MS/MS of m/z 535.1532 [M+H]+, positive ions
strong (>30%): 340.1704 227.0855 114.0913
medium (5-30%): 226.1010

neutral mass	534.1454
candidate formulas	C19H28FN6O7PS (-0.5 ppm), C20H30N4O9S2 (+0.9 ppm), C13H34Cl2FN8O5PS (-2.3 ppm), C18H34Cl2F2O11 (+2.4 ppm), C16H29ClF6N6OS2 (+4.2 ppm); 305 CHNOPSFCl formulas within 5 ppm
formula	C20H30N4O9S2
name	Sulfo-nhs-LC-biotin
smiles	O=C(CCCCC1SCC2NC(=O)NC21)NCCCCCC(=O)ON1C(=O)CC(S(=O)(=O)O)C1=O
instrument	Orbitrap ID-X
collision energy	NCE 20
